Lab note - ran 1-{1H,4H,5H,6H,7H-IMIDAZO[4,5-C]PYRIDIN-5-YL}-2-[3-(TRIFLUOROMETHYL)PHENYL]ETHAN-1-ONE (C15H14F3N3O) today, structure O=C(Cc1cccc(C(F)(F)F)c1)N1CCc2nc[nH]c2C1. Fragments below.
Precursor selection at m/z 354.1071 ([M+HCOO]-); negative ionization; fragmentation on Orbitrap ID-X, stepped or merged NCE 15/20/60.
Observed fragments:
strong (> 30 %) at m/z 308.1010.
medium (5–30 %) at m/z 41.9980 93.0452 122.0716 159.0418.
weak (≤ 5 %) at m/z 44.9976 148.0508 185.0209 202.0475.
